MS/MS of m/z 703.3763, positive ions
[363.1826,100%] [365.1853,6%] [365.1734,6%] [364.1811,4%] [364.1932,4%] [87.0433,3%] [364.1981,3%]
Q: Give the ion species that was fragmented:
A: [2M+Na]+
Q: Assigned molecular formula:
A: C16H28N4O2S
Q: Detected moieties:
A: tertiary amine; sulfonamide; piperidine; pyrazole
Q: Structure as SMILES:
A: CCCS(=O)(=O)NCC1CCCN(C2CC2)C1c1ccnn1C
Q: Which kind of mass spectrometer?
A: Bruker timsTOF Pro 2
Q: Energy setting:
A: 40 eV
Q: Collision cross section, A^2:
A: 266.1
